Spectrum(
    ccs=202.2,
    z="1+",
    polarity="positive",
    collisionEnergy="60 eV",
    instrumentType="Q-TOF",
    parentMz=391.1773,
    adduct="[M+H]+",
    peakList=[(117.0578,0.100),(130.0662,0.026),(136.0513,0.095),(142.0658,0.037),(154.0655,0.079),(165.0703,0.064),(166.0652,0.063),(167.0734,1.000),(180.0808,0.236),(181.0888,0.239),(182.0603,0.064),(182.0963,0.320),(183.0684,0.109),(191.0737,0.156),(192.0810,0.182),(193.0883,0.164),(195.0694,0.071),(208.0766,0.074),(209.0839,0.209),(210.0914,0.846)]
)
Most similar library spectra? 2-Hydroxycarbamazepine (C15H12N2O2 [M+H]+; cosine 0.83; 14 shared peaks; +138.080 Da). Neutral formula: C22H22N4O3. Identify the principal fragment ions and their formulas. 210.0914 C14H12NO+, 182.0963 C13H12N+, 167.0734 C12H9N+. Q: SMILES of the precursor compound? CCN(C(=O)c1cc2n(n1)CCO2)C(c1cccnc1)c1ccc2c(c1)CCO2.
